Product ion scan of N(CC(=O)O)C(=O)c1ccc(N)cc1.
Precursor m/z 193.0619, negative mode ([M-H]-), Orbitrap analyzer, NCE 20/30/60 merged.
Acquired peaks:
# strong
149.0717 [C8H9N2O-] 193.0614 [C9H9N2O3-] 92.0501 [C6H6N-]
# weak
147.0560 [C8H7N2O-]
